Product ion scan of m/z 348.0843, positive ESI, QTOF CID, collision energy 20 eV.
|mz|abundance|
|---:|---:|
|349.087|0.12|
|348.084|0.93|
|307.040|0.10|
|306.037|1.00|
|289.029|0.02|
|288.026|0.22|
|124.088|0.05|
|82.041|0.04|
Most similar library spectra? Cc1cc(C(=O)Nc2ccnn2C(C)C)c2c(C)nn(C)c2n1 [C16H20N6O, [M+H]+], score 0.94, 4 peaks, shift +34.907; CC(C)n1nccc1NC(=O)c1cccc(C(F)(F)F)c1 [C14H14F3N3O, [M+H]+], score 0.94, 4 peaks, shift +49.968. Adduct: [M+H]+. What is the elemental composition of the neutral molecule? C13H13ClF3N5O. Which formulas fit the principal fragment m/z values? 306.037 C10H8ClF3N5O+; 288.026 C10H6ClF3N5+. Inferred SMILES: CC(C)n1ncnc1CNC(=O)c1ncc(C(F)(F)F)cc1Cl.
